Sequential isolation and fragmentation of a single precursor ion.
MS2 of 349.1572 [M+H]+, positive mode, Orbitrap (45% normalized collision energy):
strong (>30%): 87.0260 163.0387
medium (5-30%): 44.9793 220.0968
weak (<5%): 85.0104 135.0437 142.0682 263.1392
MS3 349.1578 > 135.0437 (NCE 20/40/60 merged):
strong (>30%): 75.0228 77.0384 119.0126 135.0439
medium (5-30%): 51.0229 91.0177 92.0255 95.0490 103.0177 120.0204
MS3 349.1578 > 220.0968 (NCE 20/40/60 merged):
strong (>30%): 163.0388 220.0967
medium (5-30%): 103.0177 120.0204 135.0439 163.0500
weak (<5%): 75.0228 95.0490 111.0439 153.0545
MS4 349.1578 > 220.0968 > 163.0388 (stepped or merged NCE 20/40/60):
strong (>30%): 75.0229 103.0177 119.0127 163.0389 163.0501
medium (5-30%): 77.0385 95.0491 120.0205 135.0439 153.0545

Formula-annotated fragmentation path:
C18H25N2O3S+ -(C10H18N2OS)-> C8H7O2+
C18H25N2O3S+ -(C6H11NS)-> C12H14NO3+ -(C3H7N)-> C9H7O3+
Question: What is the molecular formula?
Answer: C18H24N2O3S
Question: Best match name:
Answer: methyl 4-[4-(thiolan-3-yl)-1,4-diazepane-1-carbonyl]benzoate
Question: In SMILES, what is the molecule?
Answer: COC(=O)c1ccc(C(=O)N2CCCN(C3CCSC3)CC2)cc1
